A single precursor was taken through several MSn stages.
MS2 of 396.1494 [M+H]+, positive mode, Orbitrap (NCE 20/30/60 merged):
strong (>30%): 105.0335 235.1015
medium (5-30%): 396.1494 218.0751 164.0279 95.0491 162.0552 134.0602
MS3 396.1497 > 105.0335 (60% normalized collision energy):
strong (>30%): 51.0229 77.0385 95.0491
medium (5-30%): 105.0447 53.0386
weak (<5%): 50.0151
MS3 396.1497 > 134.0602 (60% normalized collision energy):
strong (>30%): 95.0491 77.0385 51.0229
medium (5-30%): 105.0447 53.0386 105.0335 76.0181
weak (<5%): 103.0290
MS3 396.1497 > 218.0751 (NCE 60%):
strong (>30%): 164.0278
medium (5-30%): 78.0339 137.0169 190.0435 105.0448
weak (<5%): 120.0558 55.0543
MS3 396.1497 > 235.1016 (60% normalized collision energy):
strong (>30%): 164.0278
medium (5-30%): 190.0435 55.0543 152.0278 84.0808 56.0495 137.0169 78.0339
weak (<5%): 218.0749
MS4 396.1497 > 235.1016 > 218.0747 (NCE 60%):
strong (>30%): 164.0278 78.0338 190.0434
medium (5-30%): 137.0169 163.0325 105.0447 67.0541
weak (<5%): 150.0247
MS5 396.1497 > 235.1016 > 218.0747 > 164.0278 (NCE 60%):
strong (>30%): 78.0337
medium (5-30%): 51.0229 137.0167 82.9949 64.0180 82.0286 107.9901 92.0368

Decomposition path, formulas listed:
C20H22N5O2S+ -(C13H17N5OS)-> C7H5O+
C20H22N5O2S+ -(C12H14N4OS)-> C8H8NO+
C20H22N5O2S+ -(C9H10N2O2)-> C11H12N3S+
C20H22N5O2S+ -(C9H7NO2)-> C11H15N4S+ -(H3N)-> C11H12N3S+ -(C4H6)-> C7H6N3S+
1. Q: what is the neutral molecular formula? C20H21N5O2S
2. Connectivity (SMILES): O=C(CNC(=O)c1ccccc1)NC1CCN(c2nc3cccnc3s2)CC1
